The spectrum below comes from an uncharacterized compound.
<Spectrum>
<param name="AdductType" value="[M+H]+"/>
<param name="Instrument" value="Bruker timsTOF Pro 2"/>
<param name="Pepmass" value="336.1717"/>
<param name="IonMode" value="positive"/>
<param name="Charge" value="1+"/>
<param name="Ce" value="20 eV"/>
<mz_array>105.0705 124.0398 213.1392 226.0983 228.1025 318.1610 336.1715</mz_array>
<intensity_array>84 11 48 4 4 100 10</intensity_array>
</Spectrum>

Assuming [M+H]+, what neutral mass results? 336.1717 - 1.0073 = 335.1644 Da.
Within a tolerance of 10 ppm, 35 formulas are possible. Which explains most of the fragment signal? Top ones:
C12H23ClFN7O +2.3 ppm, 100%
C11H23FN7O2P +2.8 ppm, 100%
C20H21N3O2 +3.1 ppm, 100%
C10H19F2N9O2 +4.3 ppm, 100%
C12H25N5O4S +5.1 ppm, 79%
Rather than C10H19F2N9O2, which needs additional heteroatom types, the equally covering C20H21N3O2 is selected (+3.1 ppm, RDBE 12).
Identify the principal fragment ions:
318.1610 C20H20N3O+, loss of water (H2O)
226.0983 C13H12N3O+, loss of C7H10O
213.1392 C14H17N2+, loss of C6H5NO2
124.0398 C6H6NO2+, loss of C14H16N2
105.0705 C8H9+, loss of C12H13N3O2
All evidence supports C20H21N3O2 with the connectivity Cc1cc(CC(=O)Nc2ccccc2NCc2ccccc2C)no1.
